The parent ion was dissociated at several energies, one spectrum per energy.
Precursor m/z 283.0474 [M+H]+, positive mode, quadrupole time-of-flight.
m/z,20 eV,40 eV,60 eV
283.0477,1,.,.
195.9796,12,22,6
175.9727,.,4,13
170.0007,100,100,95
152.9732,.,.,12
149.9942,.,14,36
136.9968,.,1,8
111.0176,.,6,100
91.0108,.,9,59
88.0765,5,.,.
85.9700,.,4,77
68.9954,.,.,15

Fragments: 195.9796 C4HF3N3OS+, 175.9727 C4F2N3OS+, 152.9732 C3F3N2S+, 68.9954 CF3+
Formula: C8H9F3N4O2S
Smiles: s1c(NC(=O)NC2CC(O)C2)nnc1C(F)(F)F
